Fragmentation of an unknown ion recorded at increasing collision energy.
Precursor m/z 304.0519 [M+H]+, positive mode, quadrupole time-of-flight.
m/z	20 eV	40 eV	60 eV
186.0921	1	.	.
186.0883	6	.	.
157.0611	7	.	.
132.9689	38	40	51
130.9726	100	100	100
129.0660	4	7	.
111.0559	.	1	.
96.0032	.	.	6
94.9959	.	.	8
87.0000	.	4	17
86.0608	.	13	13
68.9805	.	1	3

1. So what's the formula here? C11H14ClN3O3S
2. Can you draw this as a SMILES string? NC(=O)C1CN(C(=O)NCc2ccc(Cl)s2)CCO1
3. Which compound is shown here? N4-[(5-chlorothiophen-2-yl)methyl]morpholine-2,4-dicarboxamide
